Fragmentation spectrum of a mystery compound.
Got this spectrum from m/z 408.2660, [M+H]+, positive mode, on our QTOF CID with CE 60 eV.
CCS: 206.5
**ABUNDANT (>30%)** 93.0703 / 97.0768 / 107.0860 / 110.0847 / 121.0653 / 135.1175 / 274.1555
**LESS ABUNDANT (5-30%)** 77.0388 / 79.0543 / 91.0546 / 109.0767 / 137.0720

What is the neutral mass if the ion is [M+H]+? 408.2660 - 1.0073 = 407.2587 Da.
Q: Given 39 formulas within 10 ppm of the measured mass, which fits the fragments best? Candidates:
C22H34FN3O3 +0.7 ppm, 100%
C25H33N3O2 +3.6 ppm, 100%
C15H31F2N9O2 +4.5 ppm, 100%
C20H34ClN7 +5.7 ppm, 100%
Candidates C25H33N3O2 and C20H34ClN7 share identical fragment coverage; final call C25H33N3O2 (+3.6 ppm, RDBE 11).
Diagnostic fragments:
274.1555 C15H20N3O2+, loss of C10H14
135.1175 C10H15+, loss of C15H19N3O2
121.0653 C8H9O+, loss of C17H25N3O
97.0768 C5H9N2+, loss of C20H25NO2
93.0703 C7H9+, loss of C18H25N3O2
Fragment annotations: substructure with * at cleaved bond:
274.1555 *N(Cc1cccc(OC)c1)C(=O)Cn1cc(C)nc1C
135.1175 *C12CC3CC(CC(C3)C1)C2
121.0653 *Cc1cccc(OC)c1
97.0768 *n1cc(C)nc1C
Conclusion: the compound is COc1cccc(CN(C(=O)Cn2cc(C)nc2C)C23CC4CC(CC(C4)C2)C3)c1, formula C25H33N3O2.
